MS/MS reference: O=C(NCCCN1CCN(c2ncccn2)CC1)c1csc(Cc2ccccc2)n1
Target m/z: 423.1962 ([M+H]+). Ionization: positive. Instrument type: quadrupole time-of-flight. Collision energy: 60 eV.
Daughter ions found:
up to 5%: 148.0873 [C8H10N3+]; 174.0371 [C10H8NS+]; 231.0586 [C12H11N2OS+]; 259.0904 [C14H15N2OS+] | 5 to 30%: 91.0546 [C7H7+]; 122.0715 [C6H8N3+]; 123.0015 [C5H3N2S+]; 134.0187; 201.0485 [C11H9N2S+]; 204.0304 | over 30%: 202.0326 [C11H8NOS+]
CCS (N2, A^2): 211.7
